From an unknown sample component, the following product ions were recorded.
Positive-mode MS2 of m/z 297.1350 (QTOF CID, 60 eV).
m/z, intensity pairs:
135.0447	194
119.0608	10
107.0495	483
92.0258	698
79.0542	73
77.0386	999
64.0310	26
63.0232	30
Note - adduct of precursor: [M+H]+. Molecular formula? C16H16N4O2. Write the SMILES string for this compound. COc1cccc(C(=O)NCCNc2ccc(C#N)nc2)c1.
